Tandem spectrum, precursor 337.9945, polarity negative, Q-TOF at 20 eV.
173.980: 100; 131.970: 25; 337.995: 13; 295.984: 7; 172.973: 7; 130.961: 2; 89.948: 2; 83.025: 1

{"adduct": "[M-H]-", "candidate_formulas": "C12H10ClN5OS2 (+0.7 ppm), C15H9ClF2NO2P (-2.9 ppm), C9H14Cl2F2NO4P (+3.6 ppm), C9H3ClFN9O3 (-4.0 ppm), C17H6FNO4S (+4.8 ppm); 102 CHNOPSFCl formulas within 10 ppm", "formula": "C12H10ClN5OS2", "fragments": "295.984 C10H7ClN5S2-, 173.980 C4H4N3OS2-, 131.970 C2H2N3S2-", "groups": "amide; thioether; benzene ring; imidazole; aryl chloride", "smiles": "CC(=O)Nc1nnc(SCc2nc3cc(Cl)ccc3[nH]2)s1"}
